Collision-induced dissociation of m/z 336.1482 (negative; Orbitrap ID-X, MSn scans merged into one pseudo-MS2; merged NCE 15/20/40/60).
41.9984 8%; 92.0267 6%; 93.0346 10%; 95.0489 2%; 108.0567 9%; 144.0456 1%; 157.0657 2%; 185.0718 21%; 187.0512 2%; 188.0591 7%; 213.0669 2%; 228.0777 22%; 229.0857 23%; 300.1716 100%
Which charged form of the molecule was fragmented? [M+Cl]-. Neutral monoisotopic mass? 301.1790. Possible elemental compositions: C17H23N3O2 (-0.8 ppm), C8H25FN7O2P (-1.1 ppm), C9H25ClFN7O (-1.7 ppm); 10 CHNOPSFCl formulas within 5 ppm. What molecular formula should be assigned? C17H23N3O2. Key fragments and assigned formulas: 300.1716 C17H22N3O2-, 229.0857 C12H11N3O2-, 228.0777 C12H10N3O2-, 185.0718 C11H9N2O-, 108.0567 C5H6N3-, 93.0346 C6H5O-, 41.9984 CNO-. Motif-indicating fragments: 41.9984 = cyanate. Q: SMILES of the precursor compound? Cn1nc(C)cc1NC(=O)c1ccc(OCCCCC)cc1. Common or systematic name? N-(1,3-dimethyl-1H-pyrazol-5-yl)-4-(pentyloxy)benzamide.
